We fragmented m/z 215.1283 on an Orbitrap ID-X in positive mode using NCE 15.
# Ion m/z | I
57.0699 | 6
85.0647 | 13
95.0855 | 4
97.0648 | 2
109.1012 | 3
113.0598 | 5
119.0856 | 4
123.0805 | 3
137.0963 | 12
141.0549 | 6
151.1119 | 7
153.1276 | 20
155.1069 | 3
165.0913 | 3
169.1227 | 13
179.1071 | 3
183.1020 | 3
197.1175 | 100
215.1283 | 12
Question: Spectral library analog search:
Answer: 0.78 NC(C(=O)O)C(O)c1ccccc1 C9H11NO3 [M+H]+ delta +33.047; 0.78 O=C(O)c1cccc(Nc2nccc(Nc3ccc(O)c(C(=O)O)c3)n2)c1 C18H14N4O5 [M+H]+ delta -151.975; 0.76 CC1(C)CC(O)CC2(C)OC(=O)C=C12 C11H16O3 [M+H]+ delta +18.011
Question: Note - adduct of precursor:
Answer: [M+H]+
Question: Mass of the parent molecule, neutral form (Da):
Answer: 214.1205
Question: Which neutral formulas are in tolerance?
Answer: C11H18O4 (+2.4 ppm), C12H14N4 (-3.8 ppm)
Question: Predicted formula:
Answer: C11H18O4
Question: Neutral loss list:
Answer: H2O (water) to 197.1175; CH2O2 (formic acid (or H2O + CO)) to 169.1227
Question: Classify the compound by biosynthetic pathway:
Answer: Polyketides > Cyclic polyketides > 2-pyrone derivatives
Question: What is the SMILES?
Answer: CCCCC(O)C1CC(OC)=CC(=O)O1
Question: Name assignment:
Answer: Pestalotin
